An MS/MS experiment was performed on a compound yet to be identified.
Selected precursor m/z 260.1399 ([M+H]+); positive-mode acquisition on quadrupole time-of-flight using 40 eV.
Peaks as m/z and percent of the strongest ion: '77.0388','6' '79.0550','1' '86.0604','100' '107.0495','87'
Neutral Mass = 259.1321
Precursor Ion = C14H18N3O2+
Fragments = 107.0495 C7H7O+; 86.0604 C4H8NO+; 77.0388 C6H5+
Diagnostic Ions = 107.0495 = hydroxybenzyl, 77.0388 = phenyl
Formula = C14H17N3O2
Rdbe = 8
Groups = amide; phenol; benzene ring; imidazole
Smiles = Oc1ccc(CNC(=O)CCCn2ccnc2)cc1
